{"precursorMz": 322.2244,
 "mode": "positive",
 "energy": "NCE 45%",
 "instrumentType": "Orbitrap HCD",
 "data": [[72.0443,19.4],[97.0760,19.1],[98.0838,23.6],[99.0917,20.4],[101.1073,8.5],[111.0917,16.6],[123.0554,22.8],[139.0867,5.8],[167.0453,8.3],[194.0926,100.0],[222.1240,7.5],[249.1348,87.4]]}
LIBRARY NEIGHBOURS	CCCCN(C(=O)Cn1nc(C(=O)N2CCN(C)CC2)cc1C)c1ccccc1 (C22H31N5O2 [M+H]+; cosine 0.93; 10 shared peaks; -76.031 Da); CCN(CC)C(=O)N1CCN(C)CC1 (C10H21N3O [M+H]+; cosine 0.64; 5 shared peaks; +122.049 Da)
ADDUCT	[M+H]+
NEUTRAL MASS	321.2165
FORMULA	C16H27N5O2
FRAGMENTS	249.1348 C12H17N4O2+; 194.0926 C9H12N3O2+; 123.0554 C6H7N2O+; 99.0917 C5H11N2+; 98.0838 C5H10N2+
RDBE	6
SMILES	Cc1cc(C(=O)N2CCN(C)CC2)nn1CC(=O)NCC(C)C
